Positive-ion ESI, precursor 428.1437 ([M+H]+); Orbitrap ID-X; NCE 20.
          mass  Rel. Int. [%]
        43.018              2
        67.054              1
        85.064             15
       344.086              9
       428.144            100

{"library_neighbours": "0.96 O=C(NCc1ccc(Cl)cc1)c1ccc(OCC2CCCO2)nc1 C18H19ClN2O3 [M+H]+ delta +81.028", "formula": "C22H22FN3O3S", "fragments": "344.086 C17H15FN3O2S+, 85.064 C5H9O+", "groups": "ketone, methoxy, thioether, benzene ring, aryl fluoride", "smiles": "COc1cccc(C(=O)CSc2nnc(-c3ccc(F)cc3)n2CC2CCCO2)c1"}
